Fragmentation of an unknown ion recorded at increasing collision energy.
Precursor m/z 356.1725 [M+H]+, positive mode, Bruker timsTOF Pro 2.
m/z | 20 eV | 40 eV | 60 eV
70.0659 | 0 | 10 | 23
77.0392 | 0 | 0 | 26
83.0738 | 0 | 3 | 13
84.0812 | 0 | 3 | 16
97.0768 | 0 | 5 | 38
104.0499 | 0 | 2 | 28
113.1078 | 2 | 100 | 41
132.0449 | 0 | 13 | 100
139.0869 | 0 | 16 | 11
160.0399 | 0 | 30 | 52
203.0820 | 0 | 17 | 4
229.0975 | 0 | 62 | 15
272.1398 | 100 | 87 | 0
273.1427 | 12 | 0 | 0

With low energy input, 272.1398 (C15H18N3O2+) is the prominent product ion; with high energy input, 132.0449 (C8H6NO+) is.
1. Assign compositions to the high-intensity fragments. 272.1398 C15H18N3O2+, 229.0975 C13H13N2O2+, 203.0820 C11H11N2O2+, 160.0399 C9H6NO2+, 139.0869 C7H11N2O+, 132.0449 C8H6NO+, 113.1078 C6H13N2+, 104.0499 C7H6N+
2. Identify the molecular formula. C18H21N5O3
3. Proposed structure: Cc1noc(C(C)N2CCN(C(=O)Cc3noc4ccccc34)CC2)n1
